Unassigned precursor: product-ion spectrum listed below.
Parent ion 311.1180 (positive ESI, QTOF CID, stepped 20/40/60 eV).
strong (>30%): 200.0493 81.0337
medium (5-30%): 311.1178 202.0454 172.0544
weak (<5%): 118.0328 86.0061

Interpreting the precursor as [M+H]+ gives M = 311.1180 - 1.0073, i.e. 310.1107 Da.
45 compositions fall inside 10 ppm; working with C13H18N4O3S (+2.5 ppm; RDBE 7).
Fragment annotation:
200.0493 C7H10N3O2S+, loss of C6H9NO
172.0544 C6H10N3OS+, loss of C7H9NO2
118.0328 C4H8NOS+, loss of C9H11N3O2
81.0337 C5H5O+, loss of C8H14N4O2S
Formula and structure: C13H18N4O3S; COCCn1cnnc1SCC(=O)N(C)Cc1ccco1
